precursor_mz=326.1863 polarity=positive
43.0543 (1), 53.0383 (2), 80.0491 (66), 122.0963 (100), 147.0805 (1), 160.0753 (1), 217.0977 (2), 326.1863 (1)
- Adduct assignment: [M+H]+
- Candidate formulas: C19H23N3O2 (0.0 ppm), C10H25FN7O2P (-0.4 ppm), C9H21F2N9O2 (+1.2 ppm), C14H24ClN7 (+2.6 ppm), C13H29Cl2N5 (-3.0 ppm); 13 CHNOPSFCl formulas within 5 ppm
- Deduce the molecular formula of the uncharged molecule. C19H23N3O2
- The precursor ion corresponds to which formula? C19H24N3O2+
- Canonical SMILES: C(NC(=O)COc1cccc2c1ccn2C)c1cccn1C(C)C
- Proposed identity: EiM08-38372
- MS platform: Orbitrap ID-X
- Collision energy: stepped or merged NCE 15/20/60
